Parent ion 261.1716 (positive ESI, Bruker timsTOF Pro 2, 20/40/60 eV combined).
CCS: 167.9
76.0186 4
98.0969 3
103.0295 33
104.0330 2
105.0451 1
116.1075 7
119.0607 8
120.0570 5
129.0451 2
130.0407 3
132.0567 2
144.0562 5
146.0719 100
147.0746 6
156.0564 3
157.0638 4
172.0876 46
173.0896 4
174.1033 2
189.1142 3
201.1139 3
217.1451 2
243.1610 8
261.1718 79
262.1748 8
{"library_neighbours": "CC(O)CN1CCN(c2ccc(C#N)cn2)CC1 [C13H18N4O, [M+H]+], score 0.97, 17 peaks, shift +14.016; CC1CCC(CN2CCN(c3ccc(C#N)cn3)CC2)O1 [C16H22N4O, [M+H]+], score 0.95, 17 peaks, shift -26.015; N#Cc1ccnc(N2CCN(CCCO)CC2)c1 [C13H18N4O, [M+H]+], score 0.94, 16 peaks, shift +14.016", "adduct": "[M+H]+", "formula": "C14H20N4O", "rdbe": "7", "smiles": "CCC(CO)N1CCN(c2ccc(C#N)cn2)CC1", "name": "6-[4-(1-hydroxybutan-2-yl)piperazin-1-yl]pyridine-3-carbonitrile"}
